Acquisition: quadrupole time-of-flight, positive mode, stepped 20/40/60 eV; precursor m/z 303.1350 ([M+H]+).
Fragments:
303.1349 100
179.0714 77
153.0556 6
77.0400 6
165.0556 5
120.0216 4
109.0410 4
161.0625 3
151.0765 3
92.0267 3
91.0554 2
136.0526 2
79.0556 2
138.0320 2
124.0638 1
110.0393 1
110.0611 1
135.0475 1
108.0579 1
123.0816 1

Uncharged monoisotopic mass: 302.1267
Which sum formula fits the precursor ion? C16H19N2O4+
Identify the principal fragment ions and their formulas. 179.0714 C10H11O3+, 153.0556 C8H9O3+, 77.0400 C6H5+
Looking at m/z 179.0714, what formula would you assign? C10H11O3+
The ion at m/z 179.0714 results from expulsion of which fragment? C6H8N2O
List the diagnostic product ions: 91.0554 = benzyl/tropylium, 77.0400 = phenyl
Formula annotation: C16H18N2O4
How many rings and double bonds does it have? 9
Please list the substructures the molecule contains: methoxy; aniline nitrogen; benzene ring; pyridine
Propose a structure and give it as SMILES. COc1ccc(NCc2cc(OC)c3c(c2)OCCO3)cn1
